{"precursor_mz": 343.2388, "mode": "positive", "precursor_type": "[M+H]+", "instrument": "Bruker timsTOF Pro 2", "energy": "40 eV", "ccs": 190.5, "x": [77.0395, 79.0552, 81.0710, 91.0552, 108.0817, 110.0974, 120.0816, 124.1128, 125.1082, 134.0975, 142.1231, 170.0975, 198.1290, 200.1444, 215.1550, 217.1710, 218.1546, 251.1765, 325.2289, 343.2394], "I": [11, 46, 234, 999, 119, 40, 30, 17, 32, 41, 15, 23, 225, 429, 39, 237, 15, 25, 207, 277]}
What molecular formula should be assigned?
C21H30N2O2
What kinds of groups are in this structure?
amide; alcohol; tertiary amine; benzene ring; pyrrolidine
Compound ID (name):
N-{2-benzyl-octahydrocyclopenta[c]pyrrol-4-yl}-4-hydroxycyclohexane-1-carboxamide
Assigned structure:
O=C(NC1CCC2CN(Cc3ccccc3)CC21)C1CCC(O)CC1
